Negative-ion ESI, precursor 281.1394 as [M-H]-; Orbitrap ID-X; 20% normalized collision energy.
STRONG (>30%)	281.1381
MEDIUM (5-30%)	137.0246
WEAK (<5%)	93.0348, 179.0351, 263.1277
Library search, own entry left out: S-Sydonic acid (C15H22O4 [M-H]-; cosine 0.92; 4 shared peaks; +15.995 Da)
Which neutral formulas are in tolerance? C15H22O5 (-0.2 ppm), C11H18F4N4 (-0.3 ppm), C8H22N6O3S (-2.6 ppm), C16H26S2 (-3.2 ppm), C9H23N4O4P (+3.5 ppm); 11 CHNOPSFCl formulas within 5 ppm
Formula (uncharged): C15H22O5
Which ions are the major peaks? 137.0246 C7H5O3-
What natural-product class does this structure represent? Terpenoids; Sesquiterpenoids
Identify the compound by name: 12-Hydroxysydonic acid
Output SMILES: CC(CO)CCCC(C)(O)c1ccc(C(=O)O)cc1O
